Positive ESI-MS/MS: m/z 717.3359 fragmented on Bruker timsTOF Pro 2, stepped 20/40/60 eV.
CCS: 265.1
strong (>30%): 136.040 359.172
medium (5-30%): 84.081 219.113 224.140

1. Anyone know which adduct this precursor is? [2M+H]+
2. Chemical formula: C18H22N4O4
3. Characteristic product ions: 84.081 = tetrahydropyridinium (piperidine type)
4. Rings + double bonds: 10
5. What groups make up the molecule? amide; pyridine; piperidine
6. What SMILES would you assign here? C1CCOC1c1nnc(C2CCCCN2C(=O)c2ccc(O)nc2C)o1
7. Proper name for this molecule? 6-methyl-5-(2-{5-[(2R)-oxolan-2-yl]-1,3,4-oxadiazol-2-yl}piperidine-1-carbonyl)pyridin-2-ol
